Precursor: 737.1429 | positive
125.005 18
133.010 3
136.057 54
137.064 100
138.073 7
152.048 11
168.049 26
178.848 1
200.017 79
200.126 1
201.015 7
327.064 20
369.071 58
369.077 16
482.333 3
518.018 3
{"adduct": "[2M+H]+", "formula": "C16H17FN2O3S2", "fragments": "201.015 C7H9N2OS2+; 200.017 C8H7FNO2S+", "groups": "amide; aniline nitrogen; sulfonamide; benzene ring; thiophene; aryl fluoride", "smiles": "CC(=O)NCCc1ccc(S(=O)(=O)N2CCc3c(F)cccc32)s1", "instrument": "Bruker timsTOF Pro 2", "collision_energy": "40 eV", "ccs": "250.2"}
